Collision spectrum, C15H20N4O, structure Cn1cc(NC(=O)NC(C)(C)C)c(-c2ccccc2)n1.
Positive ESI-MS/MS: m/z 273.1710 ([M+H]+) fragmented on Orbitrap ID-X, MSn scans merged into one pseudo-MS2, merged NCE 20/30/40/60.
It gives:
(62.0151) 9; (69.0447) 25 C3H5N2+; (77.0385) 12 C6H5+; (87.0103) 18; (95.0491) 11
(104.0495) 13; (106.0651) 19; (113.0260) 23; (131.0603) 10; (132.0443) 34
(133.0760) 22; (140.0369) 43 C9H4N2+; (167.0479) 91 C10H5N3+; (174.1027) 47 C10H12N3+; (200.0819) 100 C11H10N3O+
